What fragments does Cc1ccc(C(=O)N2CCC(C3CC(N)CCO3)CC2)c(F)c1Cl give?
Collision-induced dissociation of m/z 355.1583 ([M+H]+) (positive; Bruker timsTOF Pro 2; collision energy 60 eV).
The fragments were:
* 107.030  93 <C7H4F+>
* 108.037  41 <C7H5F+>
* 116.991  32
* 143.006  425 <C7H5ClF+>
* 171.001  1000 <C8H5ClFO+>
CCS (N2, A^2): 180.7
